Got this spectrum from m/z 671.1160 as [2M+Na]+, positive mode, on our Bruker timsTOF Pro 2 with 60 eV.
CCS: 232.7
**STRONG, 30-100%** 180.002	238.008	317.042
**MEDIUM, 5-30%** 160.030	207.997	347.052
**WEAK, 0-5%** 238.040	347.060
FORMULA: C16H14F2O3S
GROUPS: benzene ring; aryl fluoride
SMILES: O=S(Cc1cccc(F)c1)Cc1cc(F)cc2c1OCOC2
